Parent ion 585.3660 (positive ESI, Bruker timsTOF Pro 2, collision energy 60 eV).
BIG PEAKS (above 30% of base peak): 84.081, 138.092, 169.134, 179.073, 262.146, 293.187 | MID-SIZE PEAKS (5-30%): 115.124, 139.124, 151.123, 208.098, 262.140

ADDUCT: [2M+H]+
NEUTRAL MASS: 292.1787
FORMULA: C16H24N2O3
DIAGNOSTIC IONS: 84.081 = tetrahydropyridinium (piperidine type)
SMILES: CNC1CCCN(C(=O)CCOc2ccccc2OC)C1
